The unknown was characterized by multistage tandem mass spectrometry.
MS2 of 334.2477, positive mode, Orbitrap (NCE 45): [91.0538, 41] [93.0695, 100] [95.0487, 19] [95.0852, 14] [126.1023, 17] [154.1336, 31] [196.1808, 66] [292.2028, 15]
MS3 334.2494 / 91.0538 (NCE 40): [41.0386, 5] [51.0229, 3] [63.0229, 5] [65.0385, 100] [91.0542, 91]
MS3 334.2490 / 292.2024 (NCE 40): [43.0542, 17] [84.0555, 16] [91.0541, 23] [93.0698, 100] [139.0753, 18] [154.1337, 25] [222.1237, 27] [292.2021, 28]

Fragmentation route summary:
C19H32N3O2+, minus C12H25N3O2 gives C7H7+
C19H32N3O2+, minus C3H6 gives C16H26N3O2+
1. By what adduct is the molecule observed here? [M+H]+
2. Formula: C19H31N3O2
3. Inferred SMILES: CC(C)CCn1ncc(NC(=O)C2CC23CCOCC3)c1C(C)C
